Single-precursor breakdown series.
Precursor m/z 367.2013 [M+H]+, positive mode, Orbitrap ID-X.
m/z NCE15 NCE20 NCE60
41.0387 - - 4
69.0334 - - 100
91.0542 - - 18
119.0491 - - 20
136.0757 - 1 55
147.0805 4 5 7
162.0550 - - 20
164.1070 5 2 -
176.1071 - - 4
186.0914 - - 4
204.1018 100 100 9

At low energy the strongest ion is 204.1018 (C12H14NO2+), but at high energy 69.0334 (C4H5O+) outgrows it.
1. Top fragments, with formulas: 204.1018 C12H14NO2+, 162.0550 C9H8NO2+, 136.0757 C8H10NO+, 119.0491 C8H7O+, 91.0542 C7H7+, 69.0334 C4H5O+
2. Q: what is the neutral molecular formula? C22H26N2O3
3. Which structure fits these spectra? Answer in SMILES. CCC1Oc2cc(C(C)NCCc3ccc4c(c3)CCO4)ccc2NC1=O
